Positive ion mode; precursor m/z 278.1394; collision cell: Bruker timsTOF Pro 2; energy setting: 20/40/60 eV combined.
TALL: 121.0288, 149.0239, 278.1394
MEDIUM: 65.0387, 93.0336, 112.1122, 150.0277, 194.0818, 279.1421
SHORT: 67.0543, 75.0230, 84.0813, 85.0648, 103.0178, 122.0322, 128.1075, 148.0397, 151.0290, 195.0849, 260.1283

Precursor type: [M+H]+. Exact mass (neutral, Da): 277.1314. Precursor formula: C15H20NO4+. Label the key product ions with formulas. 194.0818 C10H12NO3+; 149.0239 C8H5O3+; 121.0288 C7H5O2+. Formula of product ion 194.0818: C10H12NO3+. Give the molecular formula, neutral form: C15H19NO4. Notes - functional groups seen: carboxylic acid, amide, benzene ring. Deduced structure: CCN(CC1CCCO1)C(=O)c1cccc(C(=O)O)c1.
